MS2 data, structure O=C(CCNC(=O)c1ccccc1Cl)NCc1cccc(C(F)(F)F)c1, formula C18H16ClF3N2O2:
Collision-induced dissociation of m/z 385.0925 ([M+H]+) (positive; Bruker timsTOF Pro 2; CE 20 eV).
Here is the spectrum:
[138.995 0.15 (C7H4ClO+) | 168.022 0.13 (C8H7ClNO+) | 210.032 1.00 (C10H9ClNO2+) | 230.079 0.11 (C11H11F3NO+) | 385.093 0.11 (C18H17ClF3N2O2+)]
